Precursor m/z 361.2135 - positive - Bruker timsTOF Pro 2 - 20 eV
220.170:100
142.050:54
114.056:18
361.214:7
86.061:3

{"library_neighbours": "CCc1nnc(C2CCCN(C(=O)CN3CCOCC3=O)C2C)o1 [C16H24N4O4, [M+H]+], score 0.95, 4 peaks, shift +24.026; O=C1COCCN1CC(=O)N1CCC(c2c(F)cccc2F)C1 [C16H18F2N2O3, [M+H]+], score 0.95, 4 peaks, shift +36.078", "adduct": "[M+H]+", "candidate_formulas": "C20H34ClFS (+2.3 ppm), C12H30ClFN6O3 (+2.9 ppm), C20H28N2O4 (+3.7 ppm), C18H30F2N2OS (+4.3 ppm); 40 CHNOPSFCl formulas within 10 ppm", "formula": "C20H28N2O4", "precursor_ion": "C20H29N2O4+", "smiles": "C1CN(C(=O)CN2CCOCC2=O)CCC1CCc1ccc(OC)cc1"}
